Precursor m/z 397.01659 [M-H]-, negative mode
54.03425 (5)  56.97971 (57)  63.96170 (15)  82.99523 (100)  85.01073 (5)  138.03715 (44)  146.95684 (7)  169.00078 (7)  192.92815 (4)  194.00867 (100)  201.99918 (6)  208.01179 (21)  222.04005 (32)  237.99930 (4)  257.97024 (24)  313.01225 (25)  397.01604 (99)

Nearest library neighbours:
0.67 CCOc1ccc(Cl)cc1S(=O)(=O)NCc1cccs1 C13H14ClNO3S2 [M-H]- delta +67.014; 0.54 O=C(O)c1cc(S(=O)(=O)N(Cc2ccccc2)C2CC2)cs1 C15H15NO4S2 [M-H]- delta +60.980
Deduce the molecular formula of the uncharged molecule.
C16H18N2O2S4
Which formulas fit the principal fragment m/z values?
201.99918 C7H8NO2S2-, 146.95684 C4H3O2S2-, 138.03715 C7H8NS-, 82.99523 C4H3S-, 63.96170 O2S-
Elucidated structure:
CCc1csc(-c2ccc(S(=O)(=O)NC(CC)c3cccs3)s2)n1
Name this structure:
5-(4-ETHYL-1,3-THIAZOL-2-YL)-N-[1-(THIOPHEN-2-YL)PROPYL]THIOPHENE-2-SULFONAMIDE
MS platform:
Orbitrap ID-X
Energy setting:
stepped or merged NCE 20/30/60
